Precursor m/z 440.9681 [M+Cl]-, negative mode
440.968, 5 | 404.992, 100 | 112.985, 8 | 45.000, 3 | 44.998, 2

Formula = C17H15BrN2O3S
Neutral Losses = ClH (hydrogen chloride) to 404.992
Smiles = c12cccc(Br)c1CC1C(C(=O)Nc3cccc(S(N)(=O)=O)c3)C21
Instrument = Orbitrap ID-X
Collision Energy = NCE 15
